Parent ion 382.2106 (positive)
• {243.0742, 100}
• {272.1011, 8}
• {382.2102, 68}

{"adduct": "[M+Na]+", "formula": "C20H29N3O3", "fragments": "272.1011 C12H15N3NaO3+; 243.0742 C11H12N2NaO3+", "groups": "amide, methoxy, urea, benzene ring", "smiles": "COCC(=O)Nc1cccc(CNC(=O)N2CC3CCCCCCC32)c1", "instrument": "Bruker timsTOF Pro 2", "collision_energy": "40 eV", "ccs": "199.9"}
